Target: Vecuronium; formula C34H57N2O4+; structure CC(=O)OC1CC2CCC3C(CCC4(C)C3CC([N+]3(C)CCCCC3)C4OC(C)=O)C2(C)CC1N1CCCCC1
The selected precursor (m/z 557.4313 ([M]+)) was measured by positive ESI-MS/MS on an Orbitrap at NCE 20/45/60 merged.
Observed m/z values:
strong (>30%): 100.1116
medium (5-30%): 557.4310 356.2944 98.0959 84.0803 338.2841 124.1115 86.0959
